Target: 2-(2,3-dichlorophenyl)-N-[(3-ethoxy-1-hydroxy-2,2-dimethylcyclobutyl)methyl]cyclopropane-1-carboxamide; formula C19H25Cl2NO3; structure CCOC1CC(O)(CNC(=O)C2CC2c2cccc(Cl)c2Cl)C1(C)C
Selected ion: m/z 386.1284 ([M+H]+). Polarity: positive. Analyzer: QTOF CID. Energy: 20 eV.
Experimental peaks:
INTENSE	110.097 [C7H12N+], 212.987 [C10H7Cl2O+], 322.076 [C17H18Cl2NO+]
MODERATE	93.070 [C7H9+], 111.081 [C7H11O+], 139.112 [C9H15O+], 156.139 [C9H18NO+], 178.018, 230.014 [C10H10Cl2NO+], 268.029 [C13H12Cl2NO+], 368.118 [C19H24Cl2NO2+], 386.129 [C19H26Cl2NO3+]
FAINT	68.050 [C4H6N+], 95.086 [C7H11+], 242.014 [C11H10Cl2NO+], 340.087 [C17H20Cl2NO2+]
